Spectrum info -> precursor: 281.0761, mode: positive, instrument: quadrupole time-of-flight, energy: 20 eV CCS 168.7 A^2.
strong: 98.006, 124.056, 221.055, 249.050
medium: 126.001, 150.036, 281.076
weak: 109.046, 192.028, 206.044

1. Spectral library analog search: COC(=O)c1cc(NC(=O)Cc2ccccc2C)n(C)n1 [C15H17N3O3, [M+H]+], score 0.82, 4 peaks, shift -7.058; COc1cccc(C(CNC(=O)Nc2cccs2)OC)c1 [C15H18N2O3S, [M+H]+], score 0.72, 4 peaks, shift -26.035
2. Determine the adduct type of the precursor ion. [M+H]+
3. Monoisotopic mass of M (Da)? 280.0682
4. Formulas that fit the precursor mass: C9H16ClF3O4 (-0.3 ppm), C13H13FN2O2S (+2.3 ppm), C8H16N4O3S2 (+8.7 ppm); 43 CHNOPSFCl formulas within 10 ppm
5. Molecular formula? C13H13FN2O2S
6. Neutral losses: CH4O (methanol) to 249.050
7. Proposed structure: c1cc(CNC(=O)c2cnc(COC)s2)ccc1F
